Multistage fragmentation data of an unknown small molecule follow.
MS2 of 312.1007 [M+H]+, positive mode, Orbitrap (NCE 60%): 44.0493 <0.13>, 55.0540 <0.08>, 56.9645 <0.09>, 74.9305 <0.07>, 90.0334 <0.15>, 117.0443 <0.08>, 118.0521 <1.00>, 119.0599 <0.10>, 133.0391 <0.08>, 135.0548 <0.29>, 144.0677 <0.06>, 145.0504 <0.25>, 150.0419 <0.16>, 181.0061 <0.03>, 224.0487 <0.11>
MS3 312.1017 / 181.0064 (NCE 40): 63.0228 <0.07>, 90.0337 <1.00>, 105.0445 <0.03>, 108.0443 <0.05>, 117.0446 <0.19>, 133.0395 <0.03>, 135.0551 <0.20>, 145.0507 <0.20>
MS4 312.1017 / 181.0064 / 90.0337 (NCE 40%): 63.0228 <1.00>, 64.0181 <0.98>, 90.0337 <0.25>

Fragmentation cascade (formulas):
C13H18N3O4S+, minus C6H13NO2 gives C7H5N2O2S+
- What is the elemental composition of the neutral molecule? C13H17N3O4S
- Write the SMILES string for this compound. CC(NS(=O)(=O)c1ccc2c(cnn2C(C)C)c1)C(=O)O
